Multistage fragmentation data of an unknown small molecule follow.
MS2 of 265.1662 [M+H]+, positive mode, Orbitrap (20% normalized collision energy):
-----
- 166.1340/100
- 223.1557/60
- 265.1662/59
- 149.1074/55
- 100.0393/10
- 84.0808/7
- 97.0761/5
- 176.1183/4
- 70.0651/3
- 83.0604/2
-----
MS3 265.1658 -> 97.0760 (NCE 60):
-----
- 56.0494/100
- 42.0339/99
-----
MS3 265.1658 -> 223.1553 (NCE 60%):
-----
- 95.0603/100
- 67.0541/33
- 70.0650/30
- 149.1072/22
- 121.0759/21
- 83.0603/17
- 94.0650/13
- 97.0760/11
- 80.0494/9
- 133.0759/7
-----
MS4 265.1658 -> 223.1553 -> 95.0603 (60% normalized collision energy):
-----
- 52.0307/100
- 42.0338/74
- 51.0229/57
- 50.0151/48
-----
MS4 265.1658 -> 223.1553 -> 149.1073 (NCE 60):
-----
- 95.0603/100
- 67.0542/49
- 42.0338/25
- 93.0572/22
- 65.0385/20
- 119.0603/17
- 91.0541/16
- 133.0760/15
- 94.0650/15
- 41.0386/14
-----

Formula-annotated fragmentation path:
C13H21N4O2+ -(C8H12N2O2)-> C5H9N2+
C13H21N4O2+ -(C2H2O)-> C11H19N4O+ -(C6H12N2O)-> C5H7N2+
C13H21N4O2+ -(C2H2O)-> C11H19N4O+ -(C2H6N2O)-> C9H13N2+
Write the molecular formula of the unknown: C13H20N4O2. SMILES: CC(=O)NCC(=O)N1CCCCC1c1ccnn1C. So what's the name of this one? N-{2-[2-(1-methyl-1H-pyrazol-5-yl)piperidin-1-yl]-2-oxoethyl}acetamide.
